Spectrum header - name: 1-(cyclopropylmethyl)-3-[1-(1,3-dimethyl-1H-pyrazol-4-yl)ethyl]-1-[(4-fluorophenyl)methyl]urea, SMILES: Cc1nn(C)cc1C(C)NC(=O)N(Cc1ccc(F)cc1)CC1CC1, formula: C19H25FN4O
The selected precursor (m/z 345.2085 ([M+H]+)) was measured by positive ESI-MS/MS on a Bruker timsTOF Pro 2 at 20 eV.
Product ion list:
97.0760: 0.331
109.0449: 0.319
123.0919: 0.819
166.0980: 0.385
180.1188: 0.067
206.0978: 0.213
223.1243: 0.042
249.1402: 0.073
345.2084: 1.000
